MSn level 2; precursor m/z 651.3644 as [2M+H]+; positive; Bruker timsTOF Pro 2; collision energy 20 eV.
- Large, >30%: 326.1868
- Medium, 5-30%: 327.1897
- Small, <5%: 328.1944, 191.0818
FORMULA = C19H23N3O2
FRAGMENTS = 326.1868 C19H24N3O2+
RDBE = 10
SMILES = CCCc1ccccc1NC(=O)N1CCC(Oc2cccnc2)C1
